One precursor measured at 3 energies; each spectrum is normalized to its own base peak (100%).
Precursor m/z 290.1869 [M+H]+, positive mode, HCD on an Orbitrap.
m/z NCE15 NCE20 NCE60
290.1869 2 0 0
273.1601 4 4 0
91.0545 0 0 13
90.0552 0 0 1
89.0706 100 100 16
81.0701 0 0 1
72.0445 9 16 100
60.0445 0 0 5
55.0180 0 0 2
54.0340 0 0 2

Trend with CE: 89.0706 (C3H9N2O+) dominant early, 72.0445 (C3H6NO+) dominant late.
Formula: C16H23N3O2
Smiles: NC(=O)CCNC(=O)NC1CCC(c2ccccc2)CC1
